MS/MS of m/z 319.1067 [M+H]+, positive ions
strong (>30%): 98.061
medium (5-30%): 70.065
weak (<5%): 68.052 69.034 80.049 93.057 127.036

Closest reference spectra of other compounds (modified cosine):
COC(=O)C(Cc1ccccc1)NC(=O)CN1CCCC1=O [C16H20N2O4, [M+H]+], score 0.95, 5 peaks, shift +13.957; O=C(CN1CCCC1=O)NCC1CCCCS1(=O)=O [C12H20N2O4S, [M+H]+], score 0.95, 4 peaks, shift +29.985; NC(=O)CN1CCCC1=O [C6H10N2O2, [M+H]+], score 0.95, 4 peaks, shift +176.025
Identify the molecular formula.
C14H14F4N2O2
Precursor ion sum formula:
C14H15F4N2O2+
Product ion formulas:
98.061 C5H8NO+, 70.065 C4H8N+
Are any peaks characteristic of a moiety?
70.065 = pyrrolinium (proline/pyrrolidine immonium)
What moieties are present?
amide; lactam; benzene ring; trifluoromethyl
Deduced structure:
N1(C)C(=O)CCC1C(=O)Nc1cccc(C(F)C(F)(F)F)c1
Instrument:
Bruker timsTOF Pro 2
CE:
60 eV
CCS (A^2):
174.1
